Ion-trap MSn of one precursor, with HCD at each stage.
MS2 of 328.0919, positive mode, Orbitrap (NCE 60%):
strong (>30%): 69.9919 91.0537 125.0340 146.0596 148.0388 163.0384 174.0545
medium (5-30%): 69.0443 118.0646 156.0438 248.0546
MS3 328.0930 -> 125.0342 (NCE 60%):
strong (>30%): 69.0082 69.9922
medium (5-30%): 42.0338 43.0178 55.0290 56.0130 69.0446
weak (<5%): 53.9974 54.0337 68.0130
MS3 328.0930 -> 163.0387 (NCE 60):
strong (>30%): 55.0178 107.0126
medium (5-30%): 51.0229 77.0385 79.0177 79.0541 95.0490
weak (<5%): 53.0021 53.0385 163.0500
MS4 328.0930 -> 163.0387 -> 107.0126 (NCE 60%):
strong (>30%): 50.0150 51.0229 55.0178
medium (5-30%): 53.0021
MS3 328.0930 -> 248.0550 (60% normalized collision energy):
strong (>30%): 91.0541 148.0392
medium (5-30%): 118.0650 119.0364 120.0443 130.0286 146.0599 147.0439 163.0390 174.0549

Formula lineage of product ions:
C16H14N3O5+ -(C11H9NO3)-> C5H5N2O2+
Adduct	[M+H]+
Formula	C16H13N3O5
Name	5-(2,3-dihydro-1,4-benzodioxin-6-yl)-N-(5-methyl-1,2-oxazol-3-yl)-1,2-oxazole-3-carboxamide
Smiles	Cc1cc(NC(=O)c2cc(-c3ccc4c(c3)OCCO4)on2)no1
